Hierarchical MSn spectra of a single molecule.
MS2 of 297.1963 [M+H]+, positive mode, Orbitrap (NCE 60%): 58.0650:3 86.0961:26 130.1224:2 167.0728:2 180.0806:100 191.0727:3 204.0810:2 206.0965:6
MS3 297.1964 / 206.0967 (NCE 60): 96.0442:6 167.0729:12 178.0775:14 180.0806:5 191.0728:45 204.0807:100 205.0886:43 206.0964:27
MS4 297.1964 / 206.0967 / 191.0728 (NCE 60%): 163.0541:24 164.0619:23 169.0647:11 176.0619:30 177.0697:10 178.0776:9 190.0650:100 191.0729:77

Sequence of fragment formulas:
C19H25N2O+, minus C4H13NO gives C15H12N+, minus CH3 gives C14H9N+
formula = C19H24N2O
smiles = CCN(CC)CC(O)Cn1c2ccccc2c2ccccc21
